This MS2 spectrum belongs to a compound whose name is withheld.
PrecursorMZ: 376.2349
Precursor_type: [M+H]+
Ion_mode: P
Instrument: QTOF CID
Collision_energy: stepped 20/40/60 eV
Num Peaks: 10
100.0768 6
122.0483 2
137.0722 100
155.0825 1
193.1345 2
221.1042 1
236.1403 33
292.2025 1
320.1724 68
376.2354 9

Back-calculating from [M+H]+, 376.2349 - 1.0073 yields a neutral mass of 375.2276 Da.
Entry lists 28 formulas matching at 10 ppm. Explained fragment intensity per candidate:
C16H30FN5O4 -1.5 ppm, 99%
C19H29N5O3 +1.6 ppm, 100%
C17H34N3O4P -2.9 ppm, 99%
C14H30ClN9O +3.8 ppm, 100%
Parsimony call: C19H29N5O3 (+1.6 ppm, RDBE 8) beats C14H30ClN9O, which covers the fragments equally but needs more heteroatom kinds.
My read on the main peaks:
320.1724 C15H22N5O3+, loss of butene (C4H8)
236.1403 C12H18N3O2+, loss of C7H12N2O
137.0722 C7H9N2O+, loss of C12H21N3O2
100.0768 C5H10NO+, loss of C14H20N4O2
Give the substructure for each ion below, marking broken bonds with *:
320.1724 *n1nc(C(=O)N2CC(OC)CC2c2nnc(C)o2)cc1C(C)C
236.1403 *C1CC(OC)CN1C(=O)c1cc(C(C)C)n(*)n1
137.0722 *C(=O)c1cc(C(C)C)n(*)n1
100.0768 *C1CC(OC)CN1*
Hence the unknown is COC1CC(c2nnc(C)o2)N(C(=O)c2cc(C(C)C)n(C(C)(C)C)n2)C1, corresponding to C19H29N5O3.
